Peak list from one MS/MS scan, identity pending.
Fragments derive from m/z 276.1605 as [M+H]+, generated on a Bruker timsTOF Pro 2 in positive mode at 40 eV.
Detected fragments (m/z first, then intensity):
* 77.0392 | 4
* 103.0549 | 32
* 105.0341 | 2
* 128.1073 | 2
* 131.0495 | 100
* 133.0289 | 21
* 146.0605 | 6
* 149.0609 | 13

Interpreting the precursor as [M+H]+ gives M = 276.1605 - 1.0073, i.e. 275.1532 Da.
10 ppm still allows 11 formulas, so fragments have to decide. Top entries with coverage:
C9H21N7OS +1.4 ppm, 22%
C16H21NO3 +3.9 ppm, 100%
C14H18FN5 -5.1 ppm, 80%
C11H22ClN5O +7.0 ppm, 20%
Evidence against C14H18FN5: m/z 133.0289 is matched only by C8H5O2+ from C16H21NO3.
C16H21NO3 was retained as the molecular formula: +3.9 ppm, RDBE 7, best fragment agreement.
Going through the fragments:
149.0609 C9H9O2+, loss of C7H13NO
146.0605 C9H8NO+, loss of C7H14O2
133.0289 C8H5O2+, loss of C8H17NO
131.0495 C9H7O+, loss of C7H15NO2
103.0549 C8H7+, loss of C8H15NO3
Output: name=N-methyl-2-(3-oxo-1,3-dihydro-2-benzofuran-1-yl)-N-(pentan-3-yl)acetamide; formula=C16H21NO3; smiles=CCC(CC)N(C)C(=O)CC1OC(=O)c2ccccc21
